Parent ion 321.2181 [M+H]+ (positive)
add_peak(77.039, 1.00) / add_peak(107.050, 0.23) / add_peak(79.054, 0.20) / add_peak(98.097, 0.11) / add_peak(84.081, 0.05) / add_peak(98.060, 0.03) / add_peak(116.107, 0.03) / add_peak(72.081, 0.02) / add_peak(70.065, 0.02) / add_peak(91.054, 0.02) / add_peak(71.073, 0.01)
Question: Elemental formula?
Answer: C18H28N2O3
Question: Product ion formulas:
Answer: 107.050 C7H7O+; 98.097 C6H12N+; 84.081 C5H10N+; 79.054 C6H7+; 77.039 C6H5+
Question: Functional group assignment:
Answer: amide; tertiary amine; benzene ring; morpholine
Question: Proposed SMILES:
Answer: CC1CN(C(C)(C)CNC(=O)COc2ccccc2)CC(C)O1
Question: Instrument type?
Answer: Bruker timsTOF Pro 2
Question: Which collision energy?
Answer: 60 eV
Question: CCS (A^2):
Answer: 182.1
